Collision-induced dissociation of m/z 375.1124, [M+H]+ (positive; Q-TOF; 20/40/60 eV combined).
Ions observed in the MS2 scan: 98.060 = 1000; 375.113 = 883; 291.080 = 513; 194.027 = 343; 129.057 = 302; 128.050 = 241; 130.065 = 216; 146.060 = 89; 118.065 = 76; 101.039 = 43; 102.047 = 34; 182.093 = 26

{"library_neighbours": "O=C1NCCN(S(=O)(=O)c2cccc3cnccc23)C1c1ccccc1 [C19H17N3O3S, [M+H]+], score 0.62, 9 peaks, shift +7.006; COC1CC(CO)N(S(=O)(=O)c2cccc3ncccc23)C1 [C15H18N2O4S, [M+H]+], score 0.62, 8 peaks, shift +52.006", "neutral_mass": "374.1049", "formula": "C17H18N4O4S", "groups": "sulfonamide; benzene ring; pyridine; morpholine", "smiles": "Cc1noc(C2C(C)OCCN2S(=O)(=O)c2cnc3ccccc3c2)n1"}
